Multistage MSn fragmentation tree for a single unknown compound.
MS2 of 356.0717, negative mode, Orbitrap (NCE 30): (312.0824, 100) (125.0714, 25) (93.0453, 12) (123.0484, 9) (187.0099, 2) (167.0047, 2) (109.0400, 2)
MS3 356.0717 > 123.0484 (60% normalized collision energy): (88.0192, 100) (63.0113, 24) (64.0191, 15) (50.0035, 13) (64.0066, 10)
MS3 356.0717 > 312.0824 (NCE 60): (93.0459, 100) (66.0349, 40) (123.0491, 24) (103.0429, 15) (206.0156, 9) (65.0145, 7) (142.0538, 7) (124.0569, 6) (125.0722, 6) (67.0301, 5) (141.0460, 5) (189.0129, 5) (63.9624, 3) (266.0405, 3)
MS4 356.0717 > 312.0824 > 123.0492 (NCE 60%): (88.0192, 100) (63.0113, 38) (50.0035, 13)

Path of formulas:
C14H15FN3O5S- -(CO2)-> C13H15FN3O3S-
Question: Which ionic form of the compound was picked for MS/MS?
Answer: [M-H]-
Question: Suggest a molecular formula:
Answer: C14H16FN3O5S
Question: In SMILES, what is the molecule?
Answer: COCCn1cc(S(=O)(=O)Nc2c(F)ccc(C)c2C(=O)O)cn1
Question: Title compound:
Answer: 3-fluoro-2-[1-(2-methoxyethyl)-1H-pyrazole-4-sulfonamido]-6-methylbenzoic acid
